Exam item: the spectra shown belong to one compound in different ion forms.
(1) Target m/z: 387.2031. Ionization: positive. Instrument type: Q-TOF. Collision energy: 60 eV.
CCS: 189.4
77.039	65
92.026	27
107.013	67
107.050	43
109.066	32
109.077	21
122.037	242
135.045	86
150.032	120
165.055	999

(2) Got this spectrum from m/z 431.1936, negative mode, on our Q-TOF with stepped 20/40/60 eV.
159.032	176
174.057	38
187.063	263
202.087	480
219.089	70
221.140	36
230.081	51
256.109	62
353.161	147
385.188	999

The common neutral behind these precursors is 386.1958 from 387.2031 as [M+H]+, 386.1954 from 431.1936 as [M+HCOO]-.
Based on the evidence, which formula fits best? C20H26N4O4
Product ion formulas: from the [M+H]+ precursor, 165.055 C9H9O3+, 135.045 C8H7O2+, 107.050 C7H7O+, 107.013 C6H3O2+, 77.039 C6H5+
Structure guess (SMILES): COc1ccc(C(=O)N2CCCC2C(=O)NCc2cc(C)nn2C)c(OC)c1
